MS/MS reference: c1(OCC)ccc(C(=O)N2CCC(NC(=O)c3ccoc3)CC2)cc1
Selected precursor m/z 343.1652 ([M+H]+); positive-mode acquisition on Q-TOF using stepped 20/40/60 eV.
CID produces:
**Intense [30-100%]** 149.0604 [C9H9O2+] / 121.0290 [C7H5O2+]
**Moderate [5-30%]** 93.0341 [C6H5O+]
**Faint [0-5%]** 343.1655 [C19H23N2O4+] / 65.0390 [C5H5+]
CCS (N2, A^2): 188.1
